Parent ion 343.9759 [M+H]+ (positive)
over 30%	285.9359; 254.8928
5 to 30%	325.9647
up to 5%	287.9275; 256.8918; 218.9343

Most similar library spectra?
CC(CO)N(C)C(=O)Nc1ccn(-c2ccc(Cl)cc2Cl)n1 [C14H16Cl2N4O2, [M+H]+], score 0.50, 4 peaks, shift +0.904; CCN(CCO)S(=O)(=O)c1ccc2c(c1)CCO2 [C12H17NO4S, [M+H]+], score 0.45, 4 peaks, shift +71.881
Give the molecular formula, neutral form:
C10H12BrF2NO3S
Fragment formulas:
325.9647 C10H11BrF2NO2S+; 285.9359 C7H7BrF2NO2S+; 254.8928 C6H2BrF2O2S+
Which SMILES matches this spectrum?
CC(CO)N(C)S(=O)(=O)c1ccc(F)c(Br)c1F
Which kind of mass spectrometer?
Bruker timsTOF Pro 2
Collision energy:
20 eV
CCS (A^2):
155.2
